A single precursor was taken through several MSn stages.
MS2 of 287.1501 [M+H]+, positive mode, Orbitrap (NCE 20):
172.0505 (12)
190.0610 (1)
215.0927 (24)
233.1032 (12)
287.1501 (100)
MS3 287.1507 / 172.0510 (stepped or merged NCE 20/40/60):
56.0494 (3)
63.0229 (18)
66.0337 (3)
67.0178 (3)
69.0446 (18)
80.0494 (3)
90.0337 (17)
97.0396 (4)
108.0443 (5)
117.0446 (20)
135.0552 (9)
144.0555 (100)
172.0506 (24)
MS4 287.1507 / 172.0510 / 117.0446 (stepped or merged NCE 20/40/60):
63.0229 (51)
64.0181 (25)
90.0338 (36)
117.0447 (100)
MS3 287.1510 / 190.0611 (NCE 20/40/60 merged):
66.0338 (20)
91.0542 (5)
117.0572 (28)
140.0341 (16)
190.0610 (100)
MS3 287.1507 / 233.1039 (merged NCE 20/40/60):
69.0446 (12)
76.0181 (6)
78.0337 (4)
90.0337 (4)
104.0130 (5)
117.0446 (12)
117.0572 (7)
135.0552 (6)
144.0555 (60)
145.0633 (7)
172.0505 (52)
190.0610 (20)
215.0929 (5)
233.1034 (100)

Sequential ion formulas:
C15H19N4O2+, minus C6H13NO gives C9H6N3O+, minus C2HNO gives C7H5N2+
C15H19N4O2+, minus C4H6 gives C11H13N4O2+
Question: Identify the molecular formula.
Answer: C15H18N4O2
Question: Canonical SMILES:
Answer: c1cnn(-c2cc(C(=O)N3CCOCCC3C)ccn2)c1
